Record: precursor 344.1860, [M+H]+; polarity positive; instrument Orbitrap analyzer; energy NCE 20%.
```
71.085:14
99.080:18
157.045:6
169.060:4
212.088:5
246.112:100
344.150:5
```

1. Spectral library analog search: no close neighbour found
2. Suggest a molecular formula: C20H25NO4
3. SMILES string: CCCCCC(=O)Oc1ccccc1N1C(=O)C2CCCCC2C1=O
